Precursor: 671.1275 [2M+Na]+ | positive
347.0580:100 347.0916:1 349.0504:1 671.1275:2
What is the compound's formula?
C16H12N4O2S
Formula, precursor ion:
C32H24N8NaO4S2+
MS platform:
Bruker timsTOF Pro 2
Which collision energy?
20 eV
CCS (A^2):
254.1
